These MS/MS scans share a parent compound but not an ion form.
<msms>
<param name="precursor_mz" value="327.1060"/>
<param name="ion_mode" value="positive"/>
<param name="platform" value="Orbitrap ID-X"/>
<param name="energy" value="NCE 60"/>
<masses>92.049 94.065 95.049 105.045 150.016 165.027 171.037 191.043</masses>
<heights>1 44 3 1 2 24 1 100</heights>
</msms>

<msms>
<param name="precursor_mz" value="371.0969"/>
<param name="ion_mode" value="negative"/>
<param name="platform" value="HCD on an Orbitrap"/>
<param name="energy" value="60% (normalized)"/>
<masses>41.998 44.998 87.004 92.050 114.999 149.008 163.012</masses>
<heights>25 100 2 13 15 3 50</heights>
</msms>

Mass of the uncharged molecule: 326.0987 from 327.1060 as [M+H]+, 326.0987 from 371.0969 as [M+HCOO]-.
FORMULA	C14H13F3N4O2
FRAGMENTS	from the [M+H]+ precursor, 191.043 C7H6F3N2O+, 165.027 C5H4F3N2O+, 94.065 C6H8N+
SMILES	O=C(NCCn1nc(C(F)(F)F)ccc1=O)Nc1ccccc1
